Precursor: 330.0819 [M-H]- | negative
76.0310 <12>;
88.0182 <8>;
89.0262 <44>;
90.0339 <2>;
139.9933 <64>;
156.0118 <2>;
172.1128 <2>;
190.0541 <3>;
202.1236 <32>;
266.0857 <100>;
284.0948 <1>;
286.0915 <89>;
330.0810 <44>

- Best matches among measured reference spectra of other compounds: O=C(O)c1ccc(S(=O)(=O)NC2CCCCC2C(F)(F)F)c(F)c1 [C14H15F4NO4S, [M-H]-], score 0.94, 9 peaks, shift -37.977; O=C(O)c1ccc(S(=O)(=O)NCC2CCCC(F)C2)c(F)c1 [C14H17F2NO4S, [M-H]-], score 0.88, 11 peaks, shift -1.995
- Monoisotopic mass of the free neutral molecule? 331.0890
- Which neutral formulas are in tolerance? C10H14F5N5S (+0.5 ppm), C14H18FNO5S (+0.6 ppm), C9H13F4N5O4 (-3.6 ppm); 63 CHNOPSFCl formulas within 10 ppm
- Candidate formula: C14H18FNO5S
- Can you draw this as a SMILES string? CC1COCCC1CNS(=O)(=O)c1ccc(C(=O)O)cc1F
- Substance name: 3-fluoro-4-{[(3-methyloxan-4-yl)methyl]sulfamoyl}benzoic acid
- Instrument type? Bruker timsTOF Pro 2
- Which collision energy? stepped 20/40/60 eV
- CCS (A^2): 177.9
